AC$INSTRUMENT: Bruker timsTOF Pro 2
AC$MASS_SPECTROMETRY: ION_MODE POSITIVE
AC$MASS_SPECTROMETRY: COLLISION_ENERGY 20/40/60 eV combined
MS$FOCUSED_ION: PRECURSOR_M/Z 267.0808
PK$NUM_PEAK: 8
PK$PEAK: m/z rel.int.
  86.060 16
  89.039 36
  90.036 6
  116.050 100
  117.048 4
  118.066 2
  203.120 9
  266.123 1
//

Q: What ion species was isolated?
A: [M+H]+
Q: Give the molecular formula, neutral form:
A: C12H14N2O3S
Q: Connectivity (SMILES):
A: N#Cc1ccccc1CS(=O)(=O)N1CCOCC1
Q: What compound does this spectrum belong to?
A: 2-[(morpholine-4-sulfonyl)methyl]benzonitrile
